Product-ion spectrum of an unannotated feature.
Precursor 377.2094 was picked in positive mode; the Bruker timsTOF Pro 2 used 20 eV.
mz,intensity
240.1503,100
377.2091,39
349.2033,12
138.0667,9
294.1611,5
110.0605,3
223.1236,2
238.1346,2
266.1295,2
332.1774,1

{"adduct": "[M+H]+", "neutral_mass": "376.2012", "precursor_ion": "C21H25N6O+", "fragments": "294.1611 C18H20N3O+, 240.1503 C15H18N3+, 138.0667 C6H8N3O+", "formula": "C21H24N6O", "rdbe": "13", "groups": "amide; benzene ring; piperidine; pyrimidine", "smiles": "O=C(CCCc1c[nH]nn1)N1CCC(c2nccc(-c3ccccc3)n2)CC1"}
